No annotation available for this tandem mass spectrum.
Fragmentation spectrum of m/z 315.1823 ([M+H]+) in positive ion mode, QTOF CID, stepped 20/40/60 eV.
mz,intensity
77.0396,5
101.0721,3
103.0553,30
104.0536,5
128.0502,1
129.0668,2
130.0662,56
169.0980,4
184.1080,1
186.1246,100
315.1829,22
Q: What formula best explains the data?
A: C17H22N4O2
Q: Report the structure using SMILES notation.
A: CCN(CC(=O)N1CCNC(=O)C1)C(C)c1ccc(C#N)cc1
Q: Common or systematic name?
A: 4-(1-{ethyl[2-oxo-2-(3-oxopiperazin-1-yl)ethyl]amino}ethyl)benzonitrile
